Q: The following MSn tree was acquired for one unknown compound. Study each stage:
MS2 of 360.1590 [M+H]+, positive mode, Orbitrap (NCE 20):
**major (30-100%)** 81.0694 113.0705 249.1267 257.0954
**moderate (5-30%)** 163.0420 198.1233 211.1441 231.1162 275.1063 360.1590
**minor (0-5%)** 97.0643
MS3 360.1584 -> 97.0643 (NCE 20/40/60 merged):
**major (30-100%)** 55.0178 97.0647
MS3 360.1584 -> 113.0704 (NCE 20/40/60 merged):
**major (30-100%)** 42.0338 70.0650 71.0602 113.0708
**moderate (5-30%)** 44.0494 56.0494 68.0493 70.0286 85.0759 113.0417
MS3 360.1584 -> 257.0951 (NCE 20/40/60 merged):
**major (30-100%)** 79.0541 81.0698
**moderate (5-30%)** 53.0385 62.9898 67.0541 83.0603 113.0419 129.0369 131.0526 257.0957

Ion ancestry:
C15H26N3O5S+ -(C9H17N3O4S)-> C6H9O+
C15H26N3O5S+ -(C10H17NO4S)-> C5H9N2O+
C15H26N3O5S+ -(C4H9NO2)-> C11H17N2O3S+
{"formula": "C15H25N3O5S", "smiles": "O=C(NC1CC1)C(=O)N1CCN(S(=O)(=O)CC2CCCCO2)CC1", "name": "N-cyclopropyl-2-{4-[(oxan-2-yl)methanesulfonyl]piperazin-1-yl}-2-oxoacetamide"}
